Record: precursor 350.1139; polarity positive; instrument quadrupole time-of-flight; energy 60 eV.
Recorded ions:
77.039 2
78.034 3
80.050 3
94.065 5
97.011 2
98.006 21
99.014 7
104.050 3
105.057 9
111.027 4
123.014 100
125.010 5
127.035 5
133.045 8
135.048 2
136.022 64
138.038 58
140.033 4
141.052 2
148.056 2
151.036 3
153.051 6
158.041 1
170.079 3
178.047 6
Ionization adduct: [M+H]+. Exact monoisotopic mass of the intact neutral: 349.1060. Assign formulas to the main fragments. 178.047 C10H6F2N+, 153.051 C9H7F2+, 138.038 C7H8NS+, 133.045 C9H6F+, 127.035 C7H5F2+, 123.014 C6H5NS+, 99.014 C4H5NS+, 98.006 C4H4NS+. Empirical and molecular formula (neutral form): C17H17F2N3OS. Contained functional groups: urea, benzene ring, thiazole, aryl fluoride. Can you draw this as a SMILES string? O=C(NC(c1nccs1)C1CC1)N1CCc2c(F)ccc(F)c2C1.
